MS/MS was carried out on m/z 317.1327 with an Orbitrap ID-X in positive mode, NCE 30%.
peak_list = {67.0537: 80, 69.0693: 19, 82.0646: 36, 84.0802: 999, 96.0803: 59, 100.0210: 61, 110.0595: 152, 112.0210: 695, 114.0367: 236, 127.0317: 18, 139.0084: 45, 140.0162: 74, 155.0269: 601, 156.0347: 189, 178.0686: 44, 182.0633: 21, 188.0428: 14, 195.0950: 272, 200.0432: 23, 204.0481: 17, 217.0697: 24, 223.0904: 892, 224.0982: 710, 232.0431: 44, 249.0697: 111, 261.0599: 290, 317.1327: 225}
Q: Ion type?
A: [M+H]+
Q: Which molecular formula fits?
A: C17H20N2O2S
Q: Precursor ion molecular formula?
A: C17H21N2O2S+
Q: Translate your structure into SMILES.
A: Cc1nc(COc2ccccc2)sc1C(=O)NC1CCCC1
